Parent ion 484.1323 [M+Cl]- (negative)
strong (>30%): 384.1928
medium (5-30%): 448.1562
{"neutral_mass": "449.1621", "formula": "C21H27N3O6S", "fragments": "448.1562 C21H26N3O6S-, 384.1928 C21H26N3O4-", "neutral_losses": "ClH (hydrogen chloride) to 448.1562", "smiles": "CCOc1cc(C(=O)Nc2ccc3c(c2)N(C)S(=O)(=O)N3C)cc(OCC)c1OCC", "instrument": "Orbitrap ID-X", "collision_energy": "NCE 20%"}
